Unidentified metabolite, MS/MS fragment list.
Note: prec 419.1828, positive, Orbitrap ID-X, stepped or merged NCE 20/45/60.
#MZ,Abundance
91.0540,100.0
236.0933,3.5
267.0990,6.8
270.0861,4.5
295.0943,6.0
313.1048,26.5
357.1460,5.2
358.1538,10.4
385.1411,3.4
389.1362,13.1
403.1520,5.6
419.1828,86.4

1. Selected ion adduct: [M+H]+
2. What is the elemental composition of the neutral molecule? C22H22N6O3
3. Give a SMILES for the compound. c12nccnc1nc(Nc1cc(OC)c(OC)c(OC)c1)nc2NCc1ccccc1
